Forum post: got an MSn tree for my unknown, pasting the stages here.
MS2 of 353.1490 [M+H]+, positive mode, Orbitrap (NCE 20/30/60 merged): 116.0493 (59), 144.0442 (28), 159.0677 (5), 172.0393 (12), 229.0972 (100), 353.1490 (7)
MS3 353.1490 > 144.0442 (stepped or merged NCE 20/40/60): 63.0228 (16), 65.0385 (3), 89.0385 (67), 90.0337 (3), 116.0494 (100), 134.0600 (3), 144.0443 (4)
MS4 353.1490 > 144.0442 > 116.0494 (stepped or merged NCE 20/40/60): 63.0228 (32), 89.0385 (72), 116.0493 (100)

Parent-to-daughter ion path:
C20H21N2O4+ -(C11H15NO3)-> C9H6NO+ -(CO)-> C8H6N+
Formula: C20H20N2O4
Smiles: COc1ccccc1OCCN(C)C(=O)c1cc(=O)[nH]c2ccccc12
